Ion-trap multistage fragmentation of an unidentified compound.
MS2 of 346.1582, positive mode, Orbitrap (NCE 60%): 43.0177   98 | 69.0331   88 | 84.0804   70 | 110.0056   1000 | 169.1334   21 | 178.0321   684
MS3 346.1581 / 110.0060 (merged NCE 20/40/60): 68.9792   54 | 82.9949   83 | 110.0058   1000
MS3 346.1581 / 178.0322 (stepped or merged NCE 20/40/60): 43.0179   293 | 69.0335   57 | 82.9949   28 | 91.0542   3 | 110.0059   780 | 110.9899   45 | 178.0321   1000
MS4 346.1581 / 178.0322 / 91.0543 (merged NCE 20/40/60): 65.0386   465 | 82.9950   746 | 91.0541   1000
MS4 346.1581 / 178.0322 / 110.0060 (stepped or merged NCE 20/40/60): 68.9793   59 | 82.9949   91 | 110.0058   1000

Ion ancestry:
C18H24N3O2S+, minus C9H16N2O gives C9H8NOS+, minus C2HNOS gives C7H7+
Which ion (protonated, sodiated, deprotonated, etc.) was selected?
[M+H]+
Give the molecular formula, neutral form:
C18H23N3O2S
Proposed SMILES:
n1c(-c2ccsc2)oc(C)c1CN1CCC(N2CCCC2=O)CC1
